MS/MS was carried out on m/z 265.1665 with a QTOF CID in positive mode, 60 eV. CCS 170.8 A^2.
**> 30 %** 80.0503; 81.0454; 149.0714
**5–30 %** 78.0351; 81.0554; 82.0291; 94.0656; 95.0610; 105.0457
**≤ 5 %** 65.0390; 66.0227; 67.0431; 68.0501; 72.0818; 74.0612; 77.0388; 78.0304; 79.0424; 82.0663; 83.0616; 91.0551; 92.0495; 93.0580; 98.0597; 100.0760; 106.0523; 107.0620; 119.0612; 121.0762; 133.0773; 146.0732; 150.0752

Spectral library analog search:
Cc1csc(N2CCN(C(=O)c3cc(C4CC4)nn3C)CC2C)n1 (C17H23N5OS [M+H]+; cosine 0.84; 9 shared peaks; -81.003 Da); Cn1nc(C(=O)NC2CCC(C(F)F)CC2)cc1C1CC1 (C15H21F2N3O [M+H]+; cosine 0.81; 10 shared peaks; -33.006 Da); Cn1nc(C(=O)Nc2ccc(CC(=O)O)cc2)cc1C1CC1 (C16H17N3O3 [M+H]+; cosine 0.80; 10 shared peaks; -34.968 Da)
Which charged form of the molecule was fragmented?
[M+H]+
Possible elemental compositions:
C10H21FN4O3 (-2.1 ppm), C13H20N4O2 (+2.3 ppm), C11H25N2O3P (-4.0 ppm), C12H24O6 (+7.3 ppm); 7 CHNOPSFCl formulas within 10 ppm
Write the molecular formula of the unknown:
C13H20N4O2
Structure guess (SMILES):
c1(C2CC2)cc(C(=O)NCC2CNCCO2)nn1C
